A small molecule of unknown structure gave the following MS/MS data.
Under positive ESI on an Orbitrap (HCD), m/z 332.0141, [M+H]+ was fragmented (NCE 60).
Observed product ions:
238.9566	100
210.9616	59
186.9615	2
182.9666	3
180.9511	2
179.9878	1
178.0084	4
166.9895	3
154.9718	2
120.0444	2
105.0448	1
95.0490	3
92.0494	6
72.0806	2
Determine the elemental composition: C16H10ClNO3S
Elucidated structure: O=C(Nc1ccccc1)c1sc2cc3c(cc2c1Cl)OCO3
